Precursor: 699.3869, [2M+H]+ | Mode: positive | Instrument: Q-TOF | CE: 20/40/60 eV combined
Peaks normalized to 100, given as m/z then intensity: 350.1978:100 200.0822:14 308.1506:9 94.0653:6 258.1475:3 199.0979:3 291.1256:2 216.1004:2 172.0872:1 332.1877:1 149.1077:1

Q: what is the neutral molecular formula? C20H23N5O. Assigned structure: CC(C)N(Cc1cccnc1)C(=O)c1cccc(Nc2cnn(C)c2)c1.
